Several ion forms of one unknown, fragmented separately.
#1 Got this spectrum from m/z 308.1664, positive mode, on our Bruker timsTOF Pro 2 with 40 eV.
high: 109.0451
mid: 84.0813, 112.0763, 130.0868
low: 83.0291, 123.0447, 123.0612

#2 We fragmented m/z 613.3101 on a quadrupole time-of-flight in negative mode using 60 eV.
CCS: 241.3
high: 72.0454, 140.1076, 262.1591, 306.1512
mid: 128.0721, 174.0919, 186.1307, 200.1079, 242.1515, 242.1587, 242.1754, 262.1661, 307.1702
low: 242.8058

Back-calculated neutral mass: 307.1591 from 308.1664 as [M+H]+; 307.1587 from 613.3101 as [2M-H]-.
Chemical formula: C17H22FNO3. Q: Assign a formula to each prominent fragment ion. from the [M+H]+ precursor, 130.0868 C6H12NO2+; 112.0763 C6H10NO+; 109.0451 C7H6F+; 84.0813 C5H10N+. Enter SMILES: c1cccc(F)c1CCC(C)C(=O)N1CCCC(C(=O)O)C1.
